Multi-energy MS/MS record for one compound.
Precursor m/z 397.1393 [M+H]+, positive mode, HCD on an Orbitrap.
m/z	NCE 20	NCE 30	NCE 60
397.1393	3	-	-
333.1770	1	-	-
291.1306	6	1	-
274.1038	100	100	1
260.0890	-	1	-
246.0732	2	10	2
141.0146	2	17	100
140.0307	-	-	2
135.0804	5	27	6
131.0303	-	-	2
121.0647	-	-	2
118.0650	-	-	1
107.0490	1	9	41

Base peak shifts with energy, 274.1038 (C16H14F2NO+) first, then 141.0146 (C7H3F2O+) at the top of the ramp.
Annotate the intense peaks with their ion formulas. 274.1038 C16H14F2NO+; 246.0732 C14H10F2NO+; 141.0146 C7H3F2O+. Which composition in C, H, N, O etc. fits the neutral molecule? C19H22F2N2O3S. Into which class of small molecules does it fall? Anilides. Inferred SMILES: CC(CNS(=O)(=O)C(C)C)c1ccc(NC(=O)c2cc(F)cc(F)c2)cc1.
